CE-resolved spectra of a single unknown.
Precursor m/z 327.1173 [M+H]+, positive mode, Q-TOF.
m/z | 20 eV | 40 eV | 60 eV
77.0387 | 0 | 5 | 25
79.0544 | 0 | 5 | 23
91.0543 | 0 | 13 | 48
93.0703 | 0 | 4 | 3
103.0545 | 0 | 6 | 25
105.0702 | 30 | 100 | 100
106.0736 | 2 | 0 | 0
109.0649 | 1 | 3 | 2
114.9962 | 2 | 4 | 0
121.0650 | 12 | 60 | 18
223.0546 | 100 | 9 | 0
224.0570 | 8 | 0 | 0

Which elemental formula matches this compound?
C18H18N2O2S
Annotation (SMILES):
c1ccccc1C(C)Sc1nnc(Cc2ccccc2OC)o1
